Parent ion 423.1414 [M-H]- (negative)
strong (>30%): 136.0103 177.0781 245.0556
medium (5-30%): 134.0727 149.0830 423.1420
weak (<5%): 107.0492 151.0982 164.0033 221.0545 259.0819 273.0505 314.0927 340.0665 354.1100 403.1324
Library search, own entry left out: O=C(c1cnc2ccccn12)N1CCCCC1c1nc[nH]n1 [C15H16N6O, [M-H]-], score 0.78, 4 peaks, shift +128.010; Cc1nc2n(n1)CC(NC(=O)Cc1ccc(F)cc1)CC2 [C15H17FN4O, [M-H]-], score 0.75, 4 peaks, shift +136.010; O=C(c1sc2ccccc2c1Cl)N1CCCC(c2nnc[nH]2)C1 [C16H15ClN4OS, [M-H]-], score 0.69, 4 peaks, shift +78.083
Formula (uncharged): C21H21FN6OS
Note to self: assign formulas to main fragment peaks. 245.0556 C13H10FN2S-, 177.0781 C8H9N4O-, 149.0830 C7H9N4-
Proposed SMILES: Cc1nn(Cc2ccc(F)cc2)c2sc(C(=O)N3CCCCC3c3nc[nH]n3)cc12
MS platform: Bruker timsTOF Pro 2
Energy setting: 40 eV
CCS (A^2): 208.0
